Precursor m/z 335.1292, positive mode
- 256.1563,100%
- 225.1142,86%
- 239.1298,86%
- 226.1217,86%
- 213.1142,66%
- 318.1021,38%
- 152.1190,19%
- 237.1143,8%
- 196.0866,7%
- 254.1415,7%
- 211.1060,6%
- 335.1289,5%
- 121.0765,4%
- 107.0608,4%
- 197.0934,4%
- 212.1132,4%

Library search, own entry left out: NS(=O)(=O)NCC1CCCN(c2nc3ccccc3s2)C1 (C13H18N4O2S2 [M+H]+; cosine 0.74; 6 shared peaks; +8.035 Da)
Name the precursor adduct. [M+H]+
Which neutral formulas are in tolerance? C14H18N6O2S (+2.2 ppm), C11H22ClF3N4S (+4.0 ppm), C21H19ClN2 (-5.2 ppm), C16H16F2N4O2 (-6.6 ppm), C11H22N6O2S2 (-7.9 ppm); 74 CHNOPSFCl formulas within 10 ppm
Give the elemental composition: C14H18N6O2S
Give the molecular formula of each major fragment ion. 256.1563 C14H18N5+; 239.1298 C14H15N4+; 225.1142 C13H13N4+
Proposed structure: NS(=O)(=O)NCCNc1nc(-c2cccnc2)nc2c1CCC2
Instrument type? Bruker timsTOF Pro 2
Which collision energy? 40 eV
CCS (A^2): 178.1
